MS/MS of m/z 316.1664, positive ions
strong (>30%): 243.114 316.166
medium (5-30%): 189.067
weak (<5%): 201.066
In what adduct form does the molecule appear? [M+H]+. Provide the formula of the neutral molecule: C17H21N3O3. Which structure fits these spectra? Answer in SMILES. CCCC(NC(=O)CC)c1nc(-c2ccc3c(c2)OCO3)c[nH]1. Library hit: N-{1-[4-(1,3-dioxaindan-5-yl)-1H-imidazol-2-yl]butyl}propanamide. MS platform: Bruker timsTOF Pro 2. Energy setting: 20 eV. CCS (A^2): 180.3.
